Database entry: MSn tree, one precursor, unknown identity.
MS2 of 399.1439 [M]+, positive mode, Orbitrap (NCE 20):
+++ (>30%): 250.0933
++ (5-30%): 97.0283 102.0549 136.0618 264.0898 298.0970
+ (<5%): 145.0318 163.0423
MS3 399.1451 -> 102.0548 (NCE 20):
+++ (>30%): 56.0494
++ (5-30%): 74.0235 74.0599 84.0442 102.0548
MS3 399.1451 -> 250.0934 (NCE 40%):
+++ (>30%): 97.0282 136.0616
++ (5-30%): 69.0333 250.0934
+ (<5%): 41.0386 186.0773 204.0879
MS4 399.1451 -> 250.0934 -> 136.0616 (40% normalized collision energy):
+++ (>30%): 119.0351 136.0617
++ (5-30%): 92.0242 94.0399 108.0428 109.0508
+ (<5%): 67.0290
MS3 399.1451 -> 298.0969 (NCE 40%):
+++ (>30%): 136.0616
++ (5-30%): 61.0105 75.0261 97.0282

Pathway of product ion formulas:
C15H23N6O5S+ -(C11H15N5O3S)-> C4H8NO2+
C15H23N6O5S+ -(C5H11NO2S)-> C10H12N5O3+ -(C5H6O3)-> C5H6N5+
C15H23N6O5S+ -(C4H7NO2)-> C11H16N5O3S+
Write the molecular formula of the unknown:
C15H23N6O5S+
Which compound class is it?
5-deoxy-5-thionucleosides
Biosynthetic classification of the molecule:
Carbohydrates > Nucleosides > Purine nucleos(t)ides
Candidate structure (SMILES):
C[S+](CCC(N)C(=O)O)CC1OC(n2cnc3c(N)ncnc32)C(O)C1O
Substance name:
S-adenosyl-L-methionine
